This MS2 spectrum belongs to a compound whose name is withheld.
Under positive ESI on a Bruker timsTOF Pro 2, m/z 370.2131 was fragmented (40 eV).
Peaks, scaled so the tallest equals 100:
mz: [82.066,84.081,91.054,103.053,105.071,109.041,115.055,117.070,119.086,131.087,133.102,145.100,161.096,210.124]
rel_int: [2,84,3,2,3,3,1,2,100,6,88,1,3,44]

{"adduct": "[M+H]+", "neutral_mass": "369.2052", "precursor_ion": "C21H28N3O3+", "fragments": "210.124 C10H16N3O2+; 133.102 C10H13+; 131.087 C10H11+; 119.086 C9H11+; 109.041 C5H5N2O+; 105.071 C8H9+; 84.081 C5H10N+", "diagnostic_ions": "91.054 = benzyl/tropylium, 84.081 = tetrahydropyridinium (piperidine type)", "formula": "C21H27N3O3", "rdbe": "10", "groups": "carboxylic acid; amide; benzene ring; piperidine; pyrazole", "name": "1-{1-[3-(3,5-dimethylphenyl)propanoyl]piperidin-4-yl}-5-methyl-1H-pyrazole-4-carboxylic acid", "smiles": "Cc1cc(C)cc(CCC(=O)N2CCC(n3ncc(C(=O)O)c3C)CC2)c1"}
